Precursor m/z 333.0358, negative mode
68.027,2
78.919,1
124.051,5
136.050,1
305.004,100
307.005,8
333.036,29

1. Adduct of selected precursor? [M-H]-
2. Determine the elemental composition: C14H15BrN4O
3. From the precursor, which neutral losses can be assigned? C2H4 (ethylene) to 305.004
4. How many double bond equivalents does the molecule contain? 9
5. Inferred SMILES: O=C(Cn1cncn1)NC1(c2cccc(Br)c2)CCC1
6. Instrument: Bruker timsTOF Pro 2
7. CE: 20 eV
8. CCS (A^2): 170.0
